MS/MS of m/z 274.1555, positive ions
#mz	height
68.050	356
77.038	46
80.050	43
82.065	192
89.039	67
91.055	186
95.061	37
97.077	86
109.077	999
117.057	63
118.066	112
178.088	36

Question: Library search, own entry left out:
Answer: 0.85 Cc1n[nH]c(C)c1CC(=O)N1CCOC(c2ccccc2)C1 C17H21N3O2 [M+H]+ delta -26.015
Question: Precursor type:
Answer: [M+H]+
Question: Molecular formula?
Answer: C15H19N3O2
Question: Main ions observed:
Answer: 118.066 C8H8N+; 109.077 C6H9N2+; 91.055 C7H7+
Question: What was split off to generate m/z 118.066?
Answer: C7H12N2O2
Question: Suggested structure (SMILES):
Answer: n1c(C)c(CNc2ccc(C)c(C(=O)OC)c2)cn1C
Question: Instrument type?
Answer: Bruker timsTOF Pro 2
Question: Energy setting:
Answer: 60 eV
Question: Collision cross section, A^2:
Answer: 164.3
